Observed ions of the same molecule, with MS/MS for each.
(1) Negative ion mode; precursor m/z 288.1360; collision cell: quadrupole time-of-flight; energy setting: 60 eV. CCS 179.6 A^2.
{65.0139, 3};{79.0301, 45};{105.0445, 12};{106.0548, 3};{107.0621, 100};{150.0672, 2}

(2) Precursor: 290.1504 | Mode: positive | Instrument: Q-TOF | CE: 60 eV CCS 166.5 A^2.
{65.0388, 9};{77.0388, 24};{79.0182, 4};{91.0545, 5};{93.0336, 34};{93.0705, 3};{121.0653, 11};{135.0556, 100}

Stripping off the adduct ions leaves 289.1433 from 288.1360 as [M-H]-, 289.1431 from 290.1504 as [M+H]+.
Formula	C15H19N3O3
Fragments	from the [M-H]- precursor, 107.0621 C6H7N2-; 106.0548 C6H6N2-; 105.0445 C6H5N2-; 79.0301 C4H3N2-
Smiles	O=C(NC1C2CCC(C2)C1C(=O)O)c1cc2n(n1)CCC2
